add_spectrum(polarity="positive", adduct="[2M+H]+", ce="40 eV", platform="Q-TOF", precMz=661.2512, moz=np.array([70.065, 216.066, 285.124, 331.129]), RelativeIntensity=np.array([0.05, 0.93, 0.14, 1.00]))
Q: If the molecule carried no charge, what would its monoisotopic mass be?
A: 330.1216
Q: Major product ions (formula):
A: 331.129 C17H19N2O5+; 285.124 C16H17N2O3+; 216.066 C12H10NO3+; 70.065 C4H8N+
Q: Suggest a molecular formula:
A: C17H18N2O5
Q: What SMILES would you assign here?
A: O=C1CC(Cc2ccc(C(=O)N3CCCC3C(=O)O)cc2)C(=O)N1
